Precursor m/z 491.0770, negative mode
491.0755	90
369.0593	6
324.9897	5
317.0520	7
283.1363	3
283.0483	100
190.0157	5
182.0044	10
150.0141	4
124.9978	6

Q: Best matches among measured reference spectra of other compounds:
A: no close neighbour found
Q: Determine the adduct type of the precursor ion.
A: [M+HCOO]-
Q: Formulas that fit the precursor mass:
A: C16H14F4N6O3S (+0.8 ppm), C24H10N6O4 (+5.5 ppm), C19H11FN10OS (-7.6 ppm), C11H20Cl2N8O7 (-9.9 ppm); 375 CHNOPSFCl formulas within 10 ppm
Q: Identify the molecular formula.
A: C16H14F4N6O3S
Q: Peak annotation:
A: 324.9897 C13H4F3N2O3S-; 283.0483 C8H10F3N4O2S-
Q: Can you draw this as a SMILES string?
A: Cn1nncc1S(=O)(=O)N1CCC(c2nc(-c3ccc(F)cc3)no2)(C(F)(F)F)C1
Q: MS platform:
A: Bruker timsTOF Pro 2
Q: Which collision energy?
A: stepped 20/40/60 eV
Q: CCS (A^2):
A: 198.1
